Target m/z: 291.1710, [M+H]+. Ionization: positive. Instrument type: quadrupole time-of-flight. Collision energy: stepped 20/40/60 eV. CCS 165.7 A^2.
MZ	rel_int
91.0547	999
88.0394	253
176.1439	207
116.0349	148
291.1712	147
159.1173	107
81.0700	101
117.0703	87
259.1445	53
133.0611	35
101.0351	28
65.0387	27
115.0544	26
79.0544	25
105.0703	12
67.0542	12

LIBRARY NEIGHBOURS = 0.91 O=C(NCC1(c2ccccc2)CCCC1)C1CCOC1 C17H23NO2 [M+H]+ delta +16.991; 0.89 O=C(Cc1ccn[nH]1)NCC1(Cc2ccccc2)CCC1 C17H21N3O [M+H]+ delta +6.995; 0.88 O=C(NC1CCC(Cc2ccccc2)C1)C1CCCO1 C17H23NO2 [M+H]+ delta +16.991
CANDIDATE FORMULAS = C13H23FN2O4 (-1.6 ppm), C16H22N2O3 (+2.3 ppm), C15H27ClO3 (-4.0 ppm), C16H22F4 (-7.0 ppm), C16H25ClF2 (+8.4 ppm); 14 CHNOPSFCl formulas within 10 ppm
FORMULA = C16H22N2O3
PRECURSOR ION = C16H23N2O3+
FRAGMENTS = 176.1439 C12H18N+; 159.1173 C12H15+; 116.0349 C4H6NO3+; 91.0547 C7H7+; 88.0394 C3H6NO2+
SMILES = COC(=O)NCC(=O)NCC1(Cc2ccccc2)CCC1
NAME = methyl N-({[(1-benzylcyclobutyl)methyl]carbamoyl}methyl)carbamate
